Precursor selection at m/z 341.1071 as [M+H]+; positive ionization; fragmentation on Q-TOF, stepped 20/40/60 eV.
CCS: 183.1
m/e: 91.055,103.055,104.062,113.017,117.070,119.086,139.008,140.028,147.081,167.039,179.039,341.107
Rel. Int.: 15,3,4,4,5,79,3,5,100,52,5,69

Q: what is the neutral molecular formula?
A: C17H16N4O2S
Q: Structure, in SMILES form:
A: C1CSc2nc(NC(=O)C3COc4cc(C)c(C)cc43)c(C#N)n21
